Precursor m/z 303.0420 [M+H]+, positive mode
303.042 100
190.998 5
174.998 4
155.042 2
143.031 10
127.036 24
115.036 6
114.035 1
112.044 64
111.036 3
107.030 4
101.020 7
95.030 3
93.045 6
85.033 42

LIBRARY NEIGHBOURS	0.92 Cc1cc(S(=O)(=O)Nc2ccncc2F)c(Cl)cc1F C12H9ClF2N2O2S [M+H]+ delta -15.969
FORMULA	C12H9F3N2O2S
GROUPS	sulfonamide, benzene ring, pyridine, aryl fluoride
SMILES	Cc1cc(S(=O)(=O)Nc2ccncc2F)c(F)cc1F
NAME	2,4-difluoro-N-(3-fluoropyridin-4-yl)-5-methylbenzene-1-sulfonamide
INSTRUMENT	Bruker timsTOF Pro 2
COLLISION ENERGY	20/40/60 eV combined
CCS	163.2
